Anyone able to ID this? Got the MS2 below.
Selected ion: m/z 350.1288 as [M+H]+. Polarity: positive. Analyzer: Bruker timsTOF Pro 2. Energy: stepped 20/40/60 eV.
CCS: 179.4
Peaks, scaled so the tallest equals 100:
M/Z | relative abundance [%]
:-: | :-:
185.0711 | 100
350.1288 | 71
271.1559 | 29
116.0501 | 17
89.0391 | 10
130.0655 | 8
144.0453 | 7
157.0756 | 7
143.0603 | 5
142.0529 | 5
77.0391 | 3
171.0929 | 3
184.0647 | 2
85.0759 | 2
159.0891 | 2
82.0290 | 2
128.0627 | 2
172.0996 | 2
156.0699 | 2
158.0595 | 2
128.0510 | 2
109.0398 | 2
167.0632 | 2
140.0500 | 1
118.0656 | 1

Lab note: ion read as [M+H]+, so M = 350.1288 - 1.0073 = 349.1215 Da.
Accurate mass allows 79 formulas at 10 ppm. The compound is C15H19N5O3S (+1.9 ppm, 9 rings plus double bonds).
Fragment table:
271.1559 C15H19N4O+, loss of HNO2S
185.0711 C11H9N2O+, loss of C4H11N3O2S
143.0603 C9H7N2+, loss of C6H13N3O3S
77.0391 C6H5+, loss of C9H15N5O3S; phenyl
Suggested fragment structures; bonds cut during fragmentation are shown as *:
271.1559 *N1CCN(C(=O)c2cc(C)n(-c3ccccc3)n2)CC1
185.0711 *C(=O)c1cc(C)n(-c2ccccc2)n1
143.0603 *c1cc(*)n(-c2ccccc2)n1
77.0391 *c1ccccc1
What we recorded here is 4-(5-methyl-1-phenyl-1H-pyrazole-3-carbonyl)piperazine-1-sulfonamide, with formula C15H19N5O3S and SMILES Cc1cc(C(=O)N2CCN(S(N)(=O)=O)CC2)nn1-c1ccccc1.
